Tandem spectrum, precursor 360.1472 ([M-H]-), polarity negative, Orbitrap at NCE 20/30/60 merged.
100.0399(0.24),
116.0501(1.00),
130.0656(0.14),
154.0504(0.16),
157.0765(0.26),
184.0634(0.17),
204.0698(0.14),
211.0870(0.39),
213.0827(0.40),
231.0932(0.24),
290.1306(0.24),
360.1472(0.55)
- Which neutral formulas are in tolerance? C17H20FN5O3 (-1.5 ppm), C20H19N5O2 (+1.7 ppm), C17H23ClF3N3 (+3.4 ppm), C19H24ClN3O2 (-3.4 ppm), C12H23F4N5OS (-4.1 ppm); 34 CHNOPSFCl formulas within 5 ppm
- Candidate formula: C17H20FN5O3
- Which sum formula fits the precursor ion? C17H19FN5O3-
- Note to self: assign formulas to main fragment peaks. 290.1306 C15H17FN3O2-, 157.0765 C10H9N2-, 154.0504 C7H8NO3-, 100.0399 C4H6NO2-
- Total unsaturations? 10
- Proposed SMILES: CC(=O)N1CC(O)CC1C(=O)Nc1nnn(Cc2ccccc2F)c1C
